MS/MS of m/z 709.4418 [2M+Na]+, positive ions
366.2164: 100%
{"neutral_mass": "343.2260", "formula": "C20H29N3O2", "instrument": "Bruker timsTOF Pro 2", "collision_energy": "20 eV", "ccs": "283.0"}
